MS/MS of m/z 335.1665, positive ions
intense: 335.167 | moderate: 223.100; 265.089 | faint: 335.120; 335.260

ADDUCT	[M+H]+
NEUTRAL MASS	334.1594
CANDIDATE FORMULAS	C20H19FN4 (-0.5 ppm), C17H28F2S2 (-2.5 ppm), C13H25F3O6 (-3.3 ppm), C9H21F3N6O4 (+4.7 ppm); 23 CHNOPSFCl formulas within 5 ppm
FORMULA	C20H19FN4
PRECURSOR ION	C20H20FN4+
FRAGMENTS	265.089 C15H10FN4+
SMILES	CCCCCn1c(-c2ccc(F)cc2)nc2nc3ccccc3nc21
INSTRUMENT	Orbitrap ID-X
COLLISION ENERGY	NCE 20
